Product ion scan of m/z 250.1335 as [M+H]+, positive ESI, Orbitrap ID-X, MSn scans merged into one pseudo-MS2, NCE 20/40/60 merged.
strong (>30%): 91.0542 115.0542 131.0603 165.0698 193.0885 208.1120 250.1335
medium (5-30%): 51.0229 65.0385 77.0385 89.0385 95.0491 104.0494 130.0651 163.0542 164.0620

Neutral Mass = 249.1266
Candidate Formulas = C6H13F2N9 (+0.1 ppm), C8H16F5N3 (-0.9 ppm), C8H19N5O2S (+1.1 ppm), C16H15N3 (-1.5 ppm)
Formula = C16H15N3
Diagnostic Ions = 91.0542 = benzyl/tropylium, 77.0385 = phenyl
Class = Dibenzazepines
Groups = aniline nitrogen; guanidine; benzene ring
Smiles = NC1=NCC2c3ccccc3Cc3ccccc3N12
Name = epinastine
